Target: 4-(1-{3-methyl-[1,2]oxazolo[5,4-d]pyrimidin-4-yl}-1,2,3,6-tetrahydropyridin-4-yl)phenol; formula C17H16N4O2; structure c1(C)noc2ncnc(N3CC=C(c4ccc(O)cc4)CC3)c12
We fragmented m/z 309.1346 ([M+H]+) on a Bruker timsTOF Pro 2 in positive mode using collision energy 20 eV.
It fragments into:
159.081	7	C11H11O+
163.062	100	C7H7N4O+
278.093	13	C16H12N3O2+
309.135	32	C17H17N4O2+
